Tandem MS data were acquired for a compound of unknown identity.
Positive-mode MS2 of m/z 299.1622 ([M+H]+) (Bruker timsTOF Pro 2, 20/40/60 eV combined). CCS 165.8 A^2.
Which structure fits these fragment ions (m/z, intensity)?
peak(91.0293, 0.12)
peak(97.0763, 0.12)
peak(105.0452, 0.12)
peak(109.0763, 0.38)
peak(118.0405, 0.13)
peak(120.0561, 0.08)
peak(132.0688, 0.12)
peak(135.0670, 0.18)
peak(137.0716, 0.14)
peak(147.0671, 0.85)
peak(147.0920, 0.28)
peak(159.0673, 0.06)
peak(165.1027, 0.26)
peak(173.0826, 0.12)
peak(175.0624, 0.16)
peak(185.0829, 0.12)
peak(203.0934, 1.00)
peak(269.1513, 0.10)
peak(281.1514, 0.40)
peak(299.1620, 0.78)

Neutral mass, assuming [M+H]+: 299.1622 - 1.0073 = 298.1549 Da.
Formula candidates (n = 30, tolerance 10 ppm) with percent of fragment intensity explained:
C12H19FN6O2 -1.4 ppm, 59%
C15H18N6O +2.4 ppm, 100%
C13H23N4O2P -3.1 ppm, 59%
C12H22N6OS -8.9 ppm, 59%
Most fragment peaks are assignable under C15H18N6O, so it is kept (+2.4 ppm, RDBE 10).
Reading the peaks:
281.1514 C15H17N6+, loss of water (H2O)
203.0934 C10H11N4O+, loss of C5H8N2
175.0624 C8H7N4O+, loss of C7H12N2
165.1027 C9H13N2O+, loss of C6H6N4
147.0920 C9H11N2+, loss of C6H8N4O
147.0671 C7H7N4+, loss of C8H12N2O
137.0716 C7H9N2O+, loss of C8H10N4
135.0670 C6H7N4+, loss of C9H12N2O
109.0763 C6H9N2+, loss of C9H10N4O
The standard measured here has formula C15H18N6O and structure Cc1cc(C#N)nc(NC2CCOC2c2cn(C)nc2C)n1.
WARNING: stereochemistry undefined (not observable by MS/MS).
